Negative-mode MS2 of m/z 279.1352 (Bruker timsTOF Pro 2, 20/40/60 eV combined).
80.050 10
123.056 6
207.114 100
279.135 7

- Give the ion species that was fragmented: [M-H]-
- Which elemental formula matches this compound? C14H20N2O4
- Which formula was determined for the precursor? C14H19N2O4-
- MS2 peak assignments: 207.114 C11H15N2O2-; 123.056 C6H7N2O-; 80.050 C5H6N-
- Functional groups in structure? carboxylic acid; amide
- Structure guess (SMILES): Cn1cccc1C(=O)N(CCC(=O)O)CC1CCCO1
